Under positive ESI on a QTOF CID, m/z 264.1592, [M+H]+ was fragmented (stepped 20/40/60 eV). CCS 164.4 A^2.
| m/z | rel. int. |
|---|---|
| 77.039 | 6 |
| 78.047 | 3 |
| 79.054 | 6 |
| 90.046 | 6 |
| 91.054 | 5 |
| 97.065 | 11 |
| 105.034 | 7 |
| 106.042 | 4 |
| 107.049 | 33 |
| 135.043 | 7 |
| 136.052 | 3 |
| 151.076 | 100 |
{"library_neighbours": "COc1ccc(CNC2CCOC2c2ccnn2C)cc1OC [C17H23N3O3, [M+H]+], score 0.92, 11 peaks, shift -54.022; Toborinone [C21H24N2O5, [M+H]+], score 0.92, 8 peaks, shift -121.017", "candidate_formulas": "C15H21NO3 (-0.8 ppm), C9H22N5O2P (+3.1 ppm), C11H17N7O (+9.4 ppm); 9 CHNOPSFCl formulas within 10 ppm", "formula": "C15H21NO3", "precursor_ion": "C15H22NO3+", "fragments": "151.076 C9H11O2+, 107.049 C7H7O+, 97.065 C6H9O+", "diagnostic_ions": "107.049 = hydroxybenzyl, 91.054 = benzyl/tropylium, 77.039 = phenyl", "smiles": "COc1ccc(CNC(=O)C2CC2(C)C)cc1OC"}
